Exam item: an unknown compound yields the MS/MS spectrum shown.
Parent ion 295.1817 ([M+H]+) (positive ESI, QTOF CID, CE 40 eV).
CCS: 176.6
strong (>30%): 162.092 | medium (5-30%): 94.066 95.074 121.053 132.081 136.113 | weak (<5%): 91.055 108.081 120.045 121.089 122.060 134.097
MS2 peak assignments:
162.092 C10H12NO+, 136.113 C9H14N+, 132.081 C9H10N+
Class-specific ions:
91.055 = benzyl/tropylium
Neutral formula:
C19H22N2O
Ring/double-bond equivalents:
10
Enter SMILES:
Cc1cc(C(=O)Nc2ccc3c(c2)CCC3)c(C)n1C1CC1
